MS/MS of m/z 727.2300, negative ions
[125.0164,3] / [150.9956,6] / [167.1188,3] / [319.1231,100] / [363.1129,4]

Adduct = [2M-H]-
Formula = C18H21ClN2O4
Fragments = 167.1188 C9H15N2O-, 150.9956 C8H4ClO-
Smiles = O=C(Cc1cccc(Cl)c1)N1CCN(C(=O)C2(C(=O)O)CCC2)CC1
Instrument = Bruker timsTOF Pro 2
Collision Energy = 40 eV
Ccs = 258.4
